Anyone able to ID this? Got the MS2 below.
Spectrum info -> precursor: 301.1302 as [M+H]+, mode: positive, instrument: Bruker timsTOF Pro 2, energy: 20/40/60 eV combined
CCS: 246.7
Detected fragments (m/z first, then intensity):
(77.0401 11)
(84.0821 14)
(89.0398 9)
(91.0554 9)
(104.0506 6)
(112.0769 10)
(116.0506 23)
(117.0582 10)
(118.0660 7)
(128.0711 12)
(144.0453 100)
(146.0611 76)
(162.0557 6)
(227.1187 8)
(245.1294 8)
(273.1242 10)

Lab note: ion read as [M+H]+, so M = 301.1302 - 1.0073 = 300.1229 Da.
Q: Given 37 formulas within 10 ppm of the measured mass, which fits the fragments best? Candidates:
C7H18ClFN8O2 +1.3 ppm, 90%
C15H16N4O3 +2.3 ppm, 100%
C9H17N8O2P +5.7 ppm, 100%
C10H14F2N8O -9.8 ppm, 97%
Parsimony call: C15H16N4O3 (+2.3 ppm, RDBE 10) beats C9H17N8O2P, which covers the fragments equally but needs more heteroatom kinds.
Fragments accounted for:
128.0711 C6H10NO2+, loss of C9H7N3O
112.0769 C6H10NO+, loss of C9H7N3O2
104.0506 C7H6N+, loss of C8H11N3O3
84.0821 C5H10N+, loss of C10H7N3O3
77.0401 C6H5+, loss of C9H12N4O3; phenyl
Assigned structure CC1(C(=O)O)CCN(C(=O)c2cn(-c3ccccc3)nn2)C1; molecular formula C15H16N4O3.
